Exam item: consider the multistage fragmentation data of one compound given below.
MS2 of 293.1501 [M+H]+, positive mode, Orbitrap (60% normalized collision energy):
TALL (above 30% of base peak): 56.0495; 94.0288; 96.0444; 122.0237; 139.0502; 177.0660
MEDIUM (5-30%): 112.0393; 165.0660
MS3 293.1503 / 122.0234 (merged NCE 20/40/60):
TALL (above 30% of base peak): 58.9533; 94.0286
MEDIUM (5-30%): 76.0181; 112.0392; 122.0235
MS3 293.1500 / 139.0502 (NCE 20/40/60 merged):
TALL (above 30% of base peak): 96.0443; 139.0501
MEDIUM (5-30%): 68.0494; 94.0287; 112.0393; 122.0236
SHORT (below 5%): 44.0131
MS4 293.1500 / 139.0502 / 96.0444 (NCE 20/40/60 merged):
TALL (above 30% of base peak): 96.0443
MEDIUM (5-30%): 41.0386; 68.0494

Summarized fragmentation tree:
C15H21N2O4+, minus C9H17NO2 gives C6H4NO2+
C15H21N2O4+, minus C9H14O2 gives C6H7N2O2+, minus CHNO gives C5H6NO+
FORMULA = C15H20N2O4
SMILES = O=C(NC1CCOC2(CCOCC2)C1)c1cncc(O)c1
